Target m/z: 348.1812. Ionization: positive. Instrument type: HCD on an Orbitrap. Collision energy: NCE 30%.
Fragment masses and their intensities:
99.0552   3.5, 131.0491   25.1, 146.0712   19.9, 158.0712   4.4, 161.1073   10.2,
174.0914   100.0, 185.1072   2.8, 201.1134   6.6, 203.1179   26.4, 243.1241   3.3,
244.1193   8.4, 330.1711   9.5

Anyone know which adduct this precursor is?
[M+H]+
Neutral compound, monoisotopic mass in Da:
347.1746
State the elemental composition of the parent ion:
C20H22N5O+
What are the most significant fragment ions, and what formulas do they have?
330.1711 C20H20N5+, 244.1193 C12H14N5O+, 203.1179 C12H15N2O+, 201.1134 C11H13N4+, 174.0914 C11H12NO+, 161.1073 C10H13N2+, 146.0712 C8H8N3+, 131.0491 C9H7O+
Any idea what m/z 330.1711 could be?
C20H20N5+
From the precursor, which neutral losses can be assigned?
H2O (water) to 330.1711
Predicted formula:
C20H21N5O
RDBE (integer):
13
Functional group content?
lactam, tertiary amine, benzene ring
Enter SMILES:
O=C1CC(c2ccccc2)N(Cc2ncnn2-c2ccccc2)CCN1
